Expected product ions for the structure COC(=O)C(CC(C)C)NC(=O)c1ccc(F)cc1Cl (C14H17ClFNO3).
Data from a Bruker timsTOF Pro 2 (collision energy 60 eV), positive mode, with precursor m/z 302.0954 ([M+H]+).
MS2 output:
128.9907:1.00
156.9857:0.43
108.9843:0.22
74.0155:0.04
158.9942:0.04
93.0138:0.04
94.0214:0.02
Ion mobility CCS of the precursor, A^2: 163.0
